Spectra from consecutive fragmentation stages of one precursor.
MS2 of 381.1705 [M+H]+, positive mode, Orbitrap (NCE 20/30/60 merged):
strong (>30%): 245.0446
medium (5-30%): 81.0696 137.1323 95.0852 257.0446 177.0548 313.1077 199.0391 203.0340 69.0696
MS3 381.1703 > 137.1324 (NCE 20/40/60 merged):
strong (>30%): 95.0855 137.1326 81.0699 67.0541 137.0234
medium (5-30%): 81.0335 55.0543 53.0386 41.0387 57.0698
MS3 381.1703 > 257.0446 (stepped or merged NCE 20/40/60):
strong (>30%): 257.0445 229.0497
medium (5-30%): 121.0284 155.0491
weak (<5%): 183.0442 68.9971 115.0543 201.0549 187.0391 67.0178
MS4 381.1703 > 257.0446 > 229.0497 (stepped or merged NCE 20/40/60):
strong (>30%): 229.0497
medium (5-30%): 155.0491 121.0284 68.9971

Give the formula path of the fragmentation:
C23H25O5+ -(C13H8O5)-> C10H17+
C23H25O5+ -(C9H16)-> C14H9O5+ -(CO)-> C13H9O4+
Which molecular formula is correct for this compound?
C23H24O5
Likely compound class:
Benzopyrans / 1-benzopyrans
Structural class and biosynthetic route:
Shikimates and Phenylpropanoids; Xanthones; Plant xanthones
SMILES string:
c1(O)cc(O)c2c(=O)c3cc(OCC=C(C)CCC=C(C)C)ccc3oc2c1
Identify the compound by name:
7-[(2E)-3,7-dimethylocta-2,6-dienoxy]-1,3-dihydroxyxanthen-9-one
